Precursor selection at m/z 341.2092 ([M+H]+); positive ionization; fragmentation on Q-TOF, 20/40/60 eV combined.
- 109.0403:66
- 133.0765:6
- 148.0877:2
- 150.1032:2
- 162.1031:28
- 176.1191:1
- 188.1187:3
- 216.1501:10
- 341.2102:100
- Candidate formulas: C15H25FN6O2 (-1.1 ppm), C18H24N6O (+2.2 ppm), C16H34FO2PS (+5.3 ppm); 33 CHNOPSFCl formulas within 10 ppm
- Which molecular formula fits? C18H24N6O
- Major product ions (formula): 216.1501 C13H18N3+, 162.1031 C9H12N3+, 133.0765 C8H9N2+, 109.0403 C5H5N2O+
- What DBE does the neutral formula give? 10
- Structure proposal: Cc1cc(N2CCC(NC(=O)c3cnn(C)c3)CC2)nc(C2CC2)n1
- So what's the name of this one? N-[1-(2-cyclopropyl-6-methylpyrimidin-4-yl)piperidin-4-yl]-1-methyl-1H-pyrazole-4-carboxamide
